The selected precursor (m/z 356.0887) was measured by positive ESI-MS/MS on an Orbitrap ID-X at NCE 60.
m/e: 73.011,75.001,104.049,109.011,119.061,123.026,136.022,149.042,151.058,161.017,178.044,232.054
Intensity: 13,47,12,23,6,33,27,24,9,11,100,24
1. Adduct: [M+H]+
2. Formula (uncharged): C18H17N3OS2
3. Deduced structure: c1cccc(-c2nnc(NC(=O)C(CC)Sc3ccccc3)s2)c1
